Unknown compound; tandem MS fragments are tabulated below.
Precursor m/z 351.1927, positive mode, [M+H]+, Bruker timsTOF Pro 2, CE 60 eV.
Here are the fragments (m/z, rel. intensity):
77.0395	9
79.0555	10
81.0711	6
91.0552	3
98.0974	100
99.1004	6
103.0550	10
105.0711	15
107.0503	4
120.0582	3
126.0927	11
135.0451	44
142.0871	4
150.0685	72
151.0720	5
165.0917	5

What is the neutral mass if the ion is [M+H]+? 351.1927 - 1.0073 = 350.1854 Da.
Accurate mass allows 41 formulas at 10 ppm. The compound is C18H26N2O5 (+3.6 ppm, 7 rings plus double bonds).
Candidate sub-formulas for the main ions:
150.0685 C9H10O2+, loss of C9H17N2O3
135.0451 C8H7O2+, loss of C10H20N2O3
126.0927 C7H12NO+, loss of C11H15NO4
105.0711 C8H9+, loss of C10H18N2O5
98.0974 C6H12N+, loss of C12H15NO5
Fragmentation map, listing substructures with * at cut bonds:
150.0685 *Cc1cc(OC)ccc1OC
135.0451 *c1cc(OC)ccc1OC
98.0974 *C1CN(*)CCC1C
Record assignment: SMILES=COc1ccc(OC)c(CCNC(=O)N2CCC(C)C(C(=O)O)C2)c1; formula=C18H26N2O5
